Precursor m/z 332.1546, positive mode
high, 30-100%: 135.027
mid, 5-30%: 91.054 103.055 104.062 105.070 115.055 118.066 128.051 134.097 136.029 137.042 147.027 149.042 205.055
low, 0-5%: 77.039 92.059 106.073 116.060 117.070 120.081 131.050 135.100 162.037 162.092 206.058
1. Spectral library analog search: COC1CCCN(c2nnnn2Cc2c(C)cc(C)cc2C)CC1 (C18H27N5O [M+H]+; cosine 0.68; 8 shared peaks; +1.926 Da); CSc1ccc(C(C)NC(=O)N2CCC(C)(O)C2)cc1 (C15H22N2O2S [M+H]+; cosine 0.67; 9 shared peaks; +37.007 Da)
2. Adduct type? [M+H]+
3. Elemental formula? C16H21N5OS
4. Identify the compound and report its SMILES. CNC(=O)C(Cc1ccccc1)Sc1nnnn1C1CCCC1
5. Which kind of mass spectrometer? Bruker timsTOF Pro 2
6. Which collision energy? 40 eV
7. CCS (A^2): 175.7
